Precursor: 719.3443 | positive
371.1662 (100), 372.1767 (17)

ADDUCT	[2M+Na]+
FORMULA	C18H22F2N4O
INSTRUMENT	Bruker timsTOF Pro 2
COLLISION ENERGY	40 eV
CCS	262.4
